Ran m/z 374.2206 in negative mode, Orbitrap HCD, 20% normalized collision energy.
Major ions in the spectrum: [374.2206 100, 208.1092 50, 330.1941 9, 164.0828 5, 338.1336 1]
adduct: [M-H]-
formula: C19H29N5O3
smiles: C(Cn1nc(C)c(CN(C)C(=O)c2n[nH]c3c2CC(C)OC3C)c1C)OC
